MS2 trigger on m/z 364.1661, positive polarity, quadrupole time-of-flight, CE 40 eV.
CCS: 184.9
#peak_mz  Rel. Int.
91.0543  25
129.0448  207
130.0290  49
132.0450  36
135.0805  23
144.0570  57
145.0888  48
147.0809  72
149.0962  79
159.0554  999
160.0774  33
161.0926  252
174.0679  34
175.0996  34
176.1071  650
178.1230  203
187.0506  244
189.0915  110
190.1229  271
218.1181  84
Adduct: [M+H]+
Formula: C21H21N3O3
Fragments: 190.1229 C12H16NO+; 176.1071 C11H14NO+; 159.0554 C9H7N2O+
Groups: amide; methoxy; benzene ring; pyrimidine
Name: 3-[2-(6-methoxy-2,3,4,5-tetrahydro-1H-3-benzazepin-3-yl)-2-oxoethyl]-3,4-dihydroquinazolin-4-one
Smiles: COc1cccc2c1CCN(C(=O)Cn1cnc3ccccc3c1=O)CC2
